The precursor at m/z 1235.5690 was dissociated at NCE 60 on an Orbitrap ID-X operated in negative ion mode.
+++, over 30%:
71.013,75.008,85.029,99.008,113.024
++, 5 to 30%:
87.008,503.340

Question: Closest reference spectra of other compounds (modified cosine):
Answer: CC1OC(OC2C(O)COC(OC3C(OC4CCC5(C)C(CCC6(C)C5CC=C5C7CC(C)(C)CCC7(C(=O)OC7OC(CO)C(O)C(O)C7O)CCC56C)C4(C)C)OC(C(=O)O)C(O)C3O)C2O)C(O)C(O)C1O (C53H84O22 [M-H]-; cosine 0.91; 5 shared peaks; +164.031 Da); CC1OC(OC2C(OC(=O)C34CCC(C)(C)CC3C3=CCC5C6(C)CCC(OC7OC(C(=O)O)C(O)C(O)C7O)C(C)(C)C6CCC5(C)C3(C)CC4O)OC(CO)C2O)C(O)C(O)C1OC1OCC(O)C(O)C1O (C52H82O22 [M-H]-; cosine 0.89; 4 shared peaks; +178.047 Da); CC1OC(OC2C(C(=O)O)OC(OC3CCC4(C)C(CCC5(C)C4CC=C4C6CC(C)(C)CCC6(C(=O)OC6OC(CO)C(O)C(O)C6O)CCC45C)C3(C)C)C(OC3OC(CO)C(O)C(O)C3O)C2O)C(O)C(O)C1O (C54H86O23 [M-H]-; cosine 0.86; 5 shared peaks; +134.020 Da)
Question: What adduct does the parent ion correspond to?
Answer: [M-H]-
Question: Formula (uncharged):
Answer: C58H92O28
Question: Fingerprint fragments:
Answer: 113.024 = hexuronic-acid or hexose ring fragment
Question: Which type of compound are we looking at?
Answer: Terpene glycosides
Question: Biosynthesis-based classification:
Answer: Terpenoids; Triterpenoids
Question: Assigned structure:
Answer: CC1OC(OC2C(O)COC(OC3C(C)OC(OC4C(OC(=O)C56CCC(C)(C)CC5C5=CCC7C8(C)CC(O)C(OC9OC(C(=O)O)C(O)C(O)C9O)C(C)(CO)C8C(O)CC7(C)C5(C)CC6)OCC(O)C4O)C(O)C3O)C2O)C(O)C(O)C1O
Question: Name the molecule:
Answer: Butyroside C
Question: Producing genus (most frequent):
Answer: Mimusops
